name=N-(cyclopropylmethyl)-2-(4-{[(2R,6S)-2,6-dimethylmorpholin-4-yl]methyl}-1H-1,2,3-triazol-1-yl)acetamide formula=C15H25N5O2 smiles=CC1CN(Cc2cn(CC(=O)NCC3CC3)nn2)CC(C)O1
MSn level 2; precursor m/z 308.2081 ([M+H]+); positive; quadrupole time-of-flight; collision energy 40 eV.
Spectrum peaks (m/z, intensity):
80.0504 125
108.0815 281
110.0970 130
112.0762 164
123.0920 160
128.1075 999
152.1075 134
181.1343 151
CCS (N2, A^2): 184.1
